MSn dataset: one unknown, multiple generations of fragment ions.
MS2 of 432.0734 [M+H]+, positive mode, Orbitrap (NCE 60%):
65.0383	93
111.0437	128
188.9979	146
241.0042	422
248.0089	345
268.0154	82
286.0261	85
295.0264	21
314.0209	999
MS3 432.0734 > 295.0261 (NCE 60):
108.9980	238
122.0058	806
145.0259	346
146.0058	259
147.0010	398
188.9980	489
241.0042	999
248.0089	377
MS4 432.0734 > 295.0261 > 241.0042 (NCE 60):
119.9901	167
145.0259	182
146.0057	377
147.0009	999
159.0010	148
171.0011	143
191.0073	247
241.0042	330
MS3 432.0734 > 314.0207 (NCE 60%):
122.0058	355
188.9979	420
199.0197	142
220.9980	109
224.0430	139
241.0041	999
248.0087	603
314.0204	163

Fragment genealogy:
C19H13F3N5O2S+ -(C7H7NO2)-> C12H6F3N4S+ -(C2H2N2)-> C10H4F3N2S+
formula	C19H12F3N5O2S
smiles	FC(F)(F)c1cc(-c2cccs2)nc2cc(C(=O)NN=Cc3cccc(O)c3)nn12
